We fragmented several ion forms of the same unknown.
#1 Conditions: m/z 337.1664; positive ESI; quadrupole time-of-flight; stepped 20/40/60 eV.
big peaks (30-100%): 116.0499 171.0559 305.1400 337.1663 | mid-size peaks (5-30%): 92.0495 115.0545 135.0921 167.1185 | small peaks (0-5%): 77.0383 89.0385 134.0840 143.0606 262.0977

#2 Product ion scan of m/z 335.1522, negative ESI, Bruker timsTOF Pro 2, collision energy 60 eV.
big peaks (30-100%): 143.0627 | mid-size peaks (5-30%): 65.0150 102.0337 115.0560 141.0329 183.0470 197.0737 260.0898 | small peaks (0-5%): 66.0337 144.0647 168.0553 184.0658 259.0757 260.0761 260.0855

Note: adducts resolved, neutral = 336.1591 from 337.1664 as [M+H]+, 336.1595 from 335.1522 as [M-H]-.
Q: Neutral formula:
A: C19H20N4O2
Q: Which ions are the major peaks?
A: from the [M-H]- precursor, 260.0855 C16H10N3O-; 197.0737 C12H9N2O-; 143.0627 C9H7N2-; 65.0150 C3HN2-
Q: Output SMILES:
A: COCCN(Cc1ccccn1)C(=O)c1cc(-c2ccccc2)[nH]n1
Q: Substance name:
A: N-(2-methoxyethyl)-5-phenyl-N-[(pyridin-2-yl)methyl]-1H-pyrazole-3-carboxamide
